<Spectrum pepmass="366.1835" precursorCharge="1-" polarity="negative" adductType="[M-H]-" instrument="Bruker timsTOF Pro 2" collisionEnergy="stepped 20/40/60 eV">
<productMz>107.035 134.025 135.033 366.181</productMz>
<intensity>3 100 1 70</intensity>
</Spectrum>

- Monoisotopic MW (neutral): 367.1896
- Neutral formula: C21H25N3O3
- Major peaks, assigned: 134.025 C7H4NO2-
- RDB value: 11
- Groups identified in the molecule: amide; lactam; benzene ring; pyridine
- Translate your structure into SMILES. O=C(CN1CCCCCCC1=O)Nc1cccc(OCc2ccccn2)c1
